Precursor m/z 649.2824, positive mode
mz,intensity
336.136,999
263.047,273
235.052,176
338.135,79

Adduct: [2M+Na]+
Neutral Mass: 313.1460
Formula: C14H23N3O3S
Instrument: Bruker timsTOF Pro 2
Collision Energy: 20/40/60 eV combined
Ccs: 250.3
